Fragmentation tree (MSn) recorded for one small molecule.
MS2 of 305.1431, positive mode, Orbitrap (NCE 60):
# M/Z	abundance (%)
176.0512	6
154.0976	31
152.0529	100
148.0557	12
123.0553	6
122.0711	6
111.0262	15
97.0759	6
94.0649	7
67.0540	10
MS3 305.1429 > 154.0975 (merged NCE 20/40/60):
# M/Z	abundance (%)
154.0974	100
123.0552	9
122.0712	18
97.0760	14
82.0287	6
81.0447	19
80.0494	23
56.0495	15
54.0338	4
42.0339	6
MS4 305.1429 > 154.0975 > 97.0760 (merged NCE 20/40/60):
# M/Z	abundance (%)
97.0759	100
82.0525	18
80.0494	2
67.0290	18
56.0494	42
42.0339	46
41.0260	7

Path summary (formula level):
C15H21N4OS+ -(C8H9NS)-> C7H12N3O+ -(C2H3NO)-> C5H9N2+
Question: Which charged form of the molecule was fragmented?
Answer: [M+H]+
Question: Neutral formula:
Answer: C15H20N4OS
Question: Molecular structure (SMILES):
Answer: COc1nc(C)cc(N(C)Cc2nc3c(s2)CCCC3)n1
